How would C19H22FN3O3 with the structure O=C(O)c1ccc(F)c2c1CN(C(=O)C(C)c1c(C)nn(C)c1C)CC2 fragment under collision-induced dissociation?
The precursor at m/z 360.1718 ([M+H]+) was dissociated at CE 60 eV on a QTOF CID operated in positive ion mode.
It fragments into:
strong (>30%): 137.108 [C8H13N2+]
medium (5-30%): 81.058 [C5H7N+] 82.066 [C5H8N+] 96.082 [C6H10N+] 109.077 [C6H9N2+] 122.084 [C7H10N2+] 123.092 [C7H11N2+]
weak (<5%): 80.050 94.066 95.061 111.092 [C6H11N2+] 121.077 178.067 [C10H9FNO+]
